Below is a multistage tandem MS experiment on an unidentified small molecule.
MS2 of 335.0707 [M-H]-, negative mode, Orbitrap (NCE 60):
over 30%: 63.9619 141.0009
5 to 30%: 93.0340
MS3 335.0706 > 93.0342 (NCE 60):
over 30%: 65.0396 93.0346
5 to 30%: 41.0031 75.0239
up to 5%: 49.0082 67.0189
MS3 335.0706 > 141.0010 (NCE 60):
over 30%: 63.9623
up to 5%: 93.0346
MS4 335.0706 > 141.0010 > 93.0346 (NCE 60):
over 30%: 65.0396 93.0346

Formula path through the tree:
C15H15N2O5S- -(C9H10N2O4S)-> C6H5O-
C15H15N2O5S- -(C9H10N2O3)-> C6H5O2S- -(OS)-> C6H5O-
From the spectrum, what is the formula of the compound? C15H16N2O5S. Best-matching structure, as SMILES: Cc1cc(C2CCCN2S(=O)(=O)c2ccccc2C(=O)O)on1.
